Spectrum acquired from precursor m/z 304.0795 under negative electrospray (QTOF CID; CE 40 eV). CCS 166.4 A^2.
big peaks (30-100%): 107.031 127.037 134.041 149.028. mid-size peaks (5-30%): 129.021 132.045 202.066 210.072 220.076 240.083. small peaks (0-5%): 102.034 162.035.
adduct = [M-H]-
formula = C16H13F2NO3
groups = carboxylic acid; amide; benzene ring; aryl fluoride
smiles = O=C(Cc1cc(F)ccc1F)NCc1cccc(C(=O)O)c1
